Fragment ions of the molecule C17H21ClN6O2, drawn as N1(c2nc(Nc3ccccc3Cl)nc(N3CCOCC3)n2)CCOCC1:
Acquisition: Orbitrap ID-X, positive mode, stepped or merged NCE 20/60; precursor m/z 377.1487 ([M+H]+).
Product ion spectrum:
Intense (over 30%): [377.1486 [C17H22ClN6O2+]]
Moderate (5 to 30%): [333.1228 [C15H18ClN6O+]; 265.0852; 221.0591; 204.0325; 179.0372; 178.0169; 153.0215; 138.0663; 113.0709; 88.0756 [C4H10NO+]; 69.0446]
Faint (up to 5%): [289.0968 [C13H14ClN6+]; 152.0263; 112.0870; 94.0399; 86.0600 [C4H8NO+]; 70.0650 [C4H8N+]; 44.0495 [C2H6N+]]
